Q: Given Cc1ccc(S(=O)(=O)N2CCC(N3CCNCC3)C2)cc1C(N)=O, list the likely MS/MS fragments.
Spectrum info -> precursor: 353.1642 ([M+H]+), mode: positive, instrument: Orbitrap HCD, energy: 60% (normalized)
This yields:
44.0496;38%
56.0495;28%
68.0495;43%
69.0573;34%
70.0652;27%
79.0543;34%
84.0683;30%
85.0761;27%
87.0917;83%
106.0652;100%
117.0336;29%
125.0599;25%
125.1075;38%
134.0602;61%
135.0442;28%
152.0708;72%
